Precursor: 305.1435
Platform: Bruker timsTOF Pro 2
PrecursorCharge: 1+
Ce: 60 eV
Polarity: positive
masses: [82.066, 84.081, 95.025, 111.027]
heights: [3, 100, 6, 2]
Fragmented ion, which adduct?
[M+H]+
Based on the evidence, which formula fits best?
C15H20N4OS
Annotated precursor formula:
C15H21N4OS+
From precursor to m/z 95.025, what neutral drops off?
C11H18N2S
What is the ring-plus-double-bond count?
8
Write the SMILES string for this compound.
O=C(NCCc1cccs1)c1ccn(C2CCCNC2)n1
